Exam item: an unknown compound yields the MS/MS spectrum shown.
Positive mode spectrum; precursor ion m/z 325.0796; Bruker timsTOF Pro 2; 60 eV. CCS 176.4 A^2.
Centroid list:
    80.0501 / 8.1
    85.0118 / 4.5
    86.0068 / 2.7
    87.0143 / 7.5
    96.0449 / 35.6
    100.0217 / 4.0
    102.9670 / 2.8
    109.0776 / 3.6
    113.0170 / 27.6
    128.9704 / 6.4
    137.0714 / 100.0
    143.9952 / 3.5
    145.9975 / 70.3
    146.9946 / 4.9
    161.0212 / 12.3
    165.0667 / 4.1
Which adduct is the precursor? [M+H]+. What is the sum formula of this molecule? C13H16N4O2S2. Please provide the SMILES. CSc1sc(NC(=O)Cc2c(C)nc(C)[nH]c2=O)nc1C.
